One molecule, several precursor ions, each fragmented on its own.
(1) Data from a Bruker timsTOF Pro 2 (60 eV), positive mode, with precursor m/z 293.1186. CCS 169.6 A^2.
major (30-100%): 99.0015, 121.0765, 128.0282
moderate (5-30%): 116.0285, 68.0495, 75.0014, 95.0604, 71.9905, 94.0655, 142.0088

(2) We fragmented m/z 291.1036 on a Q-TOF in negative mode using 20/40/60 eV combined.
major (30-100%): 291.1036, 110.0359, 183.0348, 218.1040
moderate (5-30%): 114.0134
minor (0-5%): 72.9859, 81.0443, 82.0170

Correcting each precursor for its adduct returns 292.1113 from 293.1186 as [M+H]+; 292.1109 from 291.1036 as [M-H]-.
{"formula": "C12H16N6OS", "fragments": "from the [M+H]+ precursor, 128.0282 C4H6N3S+; 121.0765 C7H9N2+; 116.0285 C3H6N3S+; 99.0015 C3H3N2S+; 68.0495 C4H6N+", "smiles": "n1nc(C)sc1NC(=O)CN1CC(n2cc(C)cn2)C1"}
